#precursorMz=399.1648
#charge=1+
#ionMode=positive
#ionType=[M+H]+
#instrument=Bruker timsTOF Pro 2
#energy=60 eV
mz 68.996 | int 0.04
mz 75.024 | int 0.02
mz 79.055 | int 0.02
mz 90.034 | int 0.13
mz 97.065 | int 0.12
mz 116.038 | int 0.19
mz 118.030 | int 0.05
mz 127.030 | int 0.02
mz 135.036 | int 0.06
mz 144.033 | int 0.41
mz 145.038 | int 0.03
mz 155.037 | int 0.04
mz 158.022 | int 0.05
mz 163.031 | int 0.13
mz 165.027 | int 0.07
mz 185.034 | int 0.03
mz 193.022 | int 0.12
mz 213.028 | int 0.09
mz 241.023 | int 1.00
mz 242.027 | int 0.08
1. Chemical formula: C18H21F3N4O3
2. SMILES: CN(C)C1(CNC(=O)c2cccc(-c3noc(C(F)(F)F)n3)c2)CCOCC1
